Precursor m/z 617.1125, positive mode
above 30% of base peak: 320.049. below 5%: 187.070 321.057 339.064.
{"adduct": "[2M+Na]+", "neutral_mass": "297.0606", "formula": "C12H15N3O2S2", "precursor_ion": "C24H30N6NaO4S4+", "fragments": "320.049 C12H15N3NaO2S2+", "instrument": "Bruker timsTOF Pro 2", "collision_energy": "40 eV", "ccs": "250.1"}
